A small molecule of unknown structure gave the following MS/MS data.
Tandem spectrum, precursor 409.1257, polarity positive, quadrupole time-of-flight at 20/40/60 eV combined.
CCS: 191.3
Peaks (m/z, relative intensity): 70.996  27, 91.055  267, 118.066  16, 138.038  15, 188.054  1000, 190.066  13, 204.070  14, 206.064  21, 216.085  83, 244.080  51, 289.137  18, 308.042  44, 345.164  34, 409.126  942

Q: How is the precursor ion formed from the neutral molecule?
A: [M+H]+
Q: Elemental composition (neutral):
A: C19H24N2O4S2
Q: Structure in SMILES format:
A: c1cccc(Cc2nc(CS(=O)(=O)C(C)C(=O)NCC3CCCO3)cs2)c1
